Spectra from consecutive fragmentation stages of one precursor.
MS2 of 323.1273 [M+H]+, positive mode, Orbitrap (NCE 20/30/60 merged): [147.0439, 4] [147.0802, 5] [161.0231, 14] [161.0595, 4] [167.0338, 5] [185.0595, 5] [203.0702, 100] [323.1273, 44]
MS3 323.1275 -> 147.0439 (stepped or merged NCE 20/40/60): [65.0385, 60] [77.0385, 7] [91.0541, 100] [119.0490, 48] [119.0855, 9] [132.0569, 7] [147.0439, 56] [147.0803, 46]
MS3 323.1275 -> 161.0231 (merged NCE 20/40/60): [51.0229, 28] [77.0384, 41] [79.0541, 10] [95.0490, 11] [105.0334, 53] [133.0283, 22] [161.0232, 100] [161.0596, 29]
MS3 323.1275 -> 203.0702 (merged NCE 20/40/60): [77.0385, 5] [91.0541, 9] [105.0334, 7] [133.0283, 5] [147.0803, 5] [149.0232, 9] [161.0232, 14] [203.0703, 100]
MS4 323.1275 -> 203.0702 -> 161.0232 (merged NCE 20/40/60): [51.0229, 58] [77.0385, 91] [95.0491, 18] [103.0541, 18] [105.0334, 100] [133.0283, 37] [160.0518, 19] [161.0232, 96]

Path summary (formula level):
C20H19O4+ -(C11H12O2)-> C9H7O2+
C20H19O4+ -(C11H14O)-> C9H5O3+
C20H19O4+ -(C8H8O)-> C12H11O3+ -(C3H6)-> C9H5O3+
What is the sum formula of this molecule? C20H18O4. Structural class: Phenylpropanoids and polyketides > Linear 1,3-diarylpropanoids. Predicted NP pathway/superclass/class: Shikimates and Phenylpropanoids; Flavonoids. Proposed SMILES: CC1(C)C=Cc2c(ccc(C(=O)C=Cc3ccc(O)cc3)c2O)O1. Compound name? Isobavachromene.
